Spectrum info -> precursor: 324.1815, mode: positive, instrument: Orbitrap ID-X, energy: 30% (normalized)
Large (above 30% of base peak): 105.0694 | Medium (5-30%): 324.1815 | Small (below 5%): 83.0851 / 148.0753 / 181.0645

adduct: [M+H]+
formula: C18H21N5O
smiles: Cc1ccccc1Cn1nc(C)c(NC(=O)c2ccn(C)n2)c1C
